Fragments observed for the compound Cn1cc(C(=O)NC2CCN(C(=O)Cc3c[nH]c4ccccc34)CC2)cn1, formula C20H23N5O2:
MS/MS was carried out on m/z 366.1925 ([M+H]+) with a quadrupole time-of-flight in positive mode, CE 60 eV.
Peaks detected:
strong (>30%): 130.0655 [C9H8N+] 109.0401 [C5H5N2O+]
medium (5-30%): 103.0547
weak (<5%): 77.0393 [C6H5+] 84.0817 [C5H10N+] 82.0288 [C4H4NO+] 210.1033 [C13H12N3+] 128.0494 [C9H6N+]
Ion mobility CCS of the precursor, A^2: 192.7
